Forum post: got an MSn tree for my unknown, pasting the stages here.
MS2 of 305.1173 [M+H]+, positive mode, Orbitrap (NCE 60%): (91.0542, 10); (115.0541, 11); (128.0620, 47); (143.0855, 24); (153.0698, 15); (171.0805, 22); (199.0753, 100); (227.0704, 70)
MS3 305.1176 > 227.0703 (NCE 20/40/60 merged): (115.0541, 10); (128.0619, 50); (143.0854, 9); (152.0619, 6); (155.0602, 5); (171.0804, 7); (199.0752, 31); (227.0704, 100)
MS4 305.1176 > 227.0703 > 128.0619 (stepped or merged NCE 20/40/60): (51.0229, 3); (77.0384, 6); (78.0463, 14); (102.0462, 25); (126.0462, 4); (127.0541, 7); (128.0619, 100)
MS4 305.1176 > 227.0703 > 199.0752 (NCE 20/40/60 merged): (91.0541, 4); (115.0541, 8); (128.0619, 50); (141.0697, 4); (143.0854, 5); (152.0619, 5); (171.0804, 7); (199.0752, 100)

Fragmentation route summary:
C20H17O3+ -(C6H6)-> C14H11O3+ -(CO)-> C13H11O2+
{"formula": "C20H16O3", "class": "Coumarins and derivatives", "name": "6-benzyl-3,5-dimethyl-7H-furo[3,2-g]chromen-7-one", "smiles": "Cc1coc2cc3oc(=O)c(Cc4ccccc4)c(C)c3cc12"}
